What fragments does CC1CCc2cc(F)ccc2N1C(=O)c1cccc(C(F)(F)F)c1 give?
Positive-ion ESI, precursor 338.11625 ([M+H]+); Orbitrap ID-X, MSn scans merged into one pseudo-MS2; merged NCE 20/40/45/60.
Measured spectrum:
High [above 30% of base peak]	145.02586 [C7H4F3+]	173.02086 [C8H4F3O+]	338.11592 [C18H16F4NO+]
Mid [5-30%]	75.02282 [C6H3+]	113.03963	125.01961 [C7H3F2+]	150.03477 [C8H5FNO+]	296.06956 [C15H10F4NO+]
Low [below 5%]	55.05395 [C4H7+]	75.00398	95.02905 [C6H4F+]	159.04138	163.03644	276.06324 [C15H9F3NO+]	284.06944 [C14H10F4NO+]
